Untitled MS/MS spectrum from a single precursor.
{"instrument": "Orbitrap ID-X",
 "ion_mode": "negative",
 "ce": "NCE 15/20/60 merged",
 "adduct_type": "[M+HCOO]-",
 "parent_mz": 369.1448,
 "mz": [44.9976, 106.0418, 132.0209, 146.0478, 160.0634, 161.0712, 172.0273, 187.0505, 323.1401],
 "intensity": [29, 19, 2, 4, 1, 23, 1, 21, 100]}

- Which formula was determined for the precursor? C20H21N2O5-
- Composition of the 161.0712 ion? C9H9N2O-
- Precursor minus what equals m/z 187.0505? C10H14O3
- MolecularFormula: C19H20N2O3
- What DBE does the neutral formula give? 11
- Which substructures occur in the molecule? amide; lactam; benzene ring
- Compound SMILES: CCOc1ccc(CC(=O)Nc2ccc3c(c2)CC(=O)N3C)cc1
